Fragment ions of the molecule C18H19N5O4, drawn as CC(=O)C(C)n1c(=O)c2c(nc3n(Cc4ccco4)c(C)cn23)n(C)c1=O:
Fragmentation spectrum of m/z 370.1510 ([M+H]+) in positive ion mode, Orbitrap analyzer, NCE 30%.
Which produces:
81.0331 / 100%,
257.1033 / 6%,
300.1095 / 6%,
370.1502 / 19%
